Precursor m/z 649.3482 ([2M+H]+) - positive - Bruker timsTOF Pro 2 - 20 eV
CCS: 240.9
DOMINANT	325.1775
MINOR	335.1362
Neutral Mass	324.1699
Formula	C17H20N6O
Fragments	325.1775 C17H21N6O+
